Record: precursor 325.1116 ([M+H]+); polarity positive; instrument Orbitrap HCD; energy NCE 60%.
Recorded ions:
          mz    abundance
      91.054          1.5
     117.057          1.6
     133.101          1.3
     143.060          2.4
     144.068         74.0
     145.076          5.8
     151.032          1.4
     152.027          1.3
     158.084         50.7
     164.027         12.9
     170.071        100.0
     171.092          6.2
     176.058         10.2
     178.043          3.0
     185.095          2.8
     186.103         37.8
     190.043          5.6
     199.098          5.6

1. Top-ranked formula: C17H16N4OS
2. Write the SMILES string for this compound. CC(=NNC(=O)Cc1cccs1)c1ccc(-n2ccnc2)cc1
